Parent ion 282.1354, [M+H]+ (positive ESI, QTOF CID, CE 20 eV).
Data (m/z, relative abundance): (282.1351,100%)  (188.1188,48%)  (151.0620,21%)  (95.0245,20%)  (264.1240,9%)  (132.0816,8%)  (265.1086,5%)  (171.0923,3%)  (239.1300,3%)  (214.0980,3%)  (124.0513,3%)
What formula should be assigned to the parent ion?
C15H16N5O+
Fragment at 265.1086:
C15H13N4O+
Characteristic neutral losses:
H3N (ammonia) to 265.1086; H2O (water) to 264.1240
Based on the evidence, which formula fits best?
C15H15N5O
Calculate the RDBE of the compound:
11
Structure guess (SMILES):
Cc1ccc(-n2cc(NC(=O)c3cc[nH]n3)cn2)c(C)c1
